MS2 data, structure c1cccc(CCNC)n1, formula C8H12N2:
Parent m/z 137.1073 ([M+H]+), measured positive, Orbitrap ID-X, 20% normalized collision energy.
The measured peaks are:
>30%: 94.065 [C6H8N+]. 5-30%: 44.050 [C2H6N+], 106.065 [C7H8N+], 137.108 [C8H13N2+].
